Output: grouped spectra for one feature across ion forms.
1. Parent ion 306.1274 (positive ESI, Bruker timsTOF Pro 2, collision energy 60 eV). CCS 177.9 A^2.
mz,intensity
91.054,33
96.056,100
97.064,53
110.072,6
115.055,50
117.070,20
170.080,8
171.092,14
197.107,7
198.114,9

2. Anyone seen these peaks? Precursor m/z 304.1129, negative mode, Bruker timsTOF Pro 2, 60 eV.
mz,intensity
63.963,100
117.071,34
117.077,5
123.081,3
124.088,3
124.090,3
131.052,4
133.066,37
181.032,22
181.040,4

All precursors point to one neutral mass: 305.1201 from 306.1274 as [M+H]+; 305.1202 from 304.1129 as [M-H]-.
What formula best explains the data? C15H19N3O2S
Annotated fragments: from the [M-H]- precursor, 181.032 C9H9O2S-, 117.071 C9H9-, 63.963 O2S-
Suggested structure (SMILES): CCCc1cc(NS(=O)(=O)c2ccc3c(c2)CCC3)n[nH]1
